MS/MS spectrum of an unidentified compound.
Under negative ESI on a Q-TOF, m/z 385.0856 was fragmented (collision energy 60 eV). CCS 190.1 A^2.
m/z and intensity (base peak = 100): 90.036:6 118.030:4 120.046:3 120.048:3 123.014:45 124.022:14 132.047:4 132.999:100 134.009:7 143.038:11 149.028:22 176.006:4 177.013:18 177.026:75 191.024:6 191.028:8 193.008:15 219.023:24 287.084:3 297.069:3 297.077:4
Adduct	[M-H]-
Formula	C19H18N2O5S
Smiles	COc1ccc(CNC(=O)c2ccc3c(c2)NC(=O)C(C)S3)cc1C(=O)O
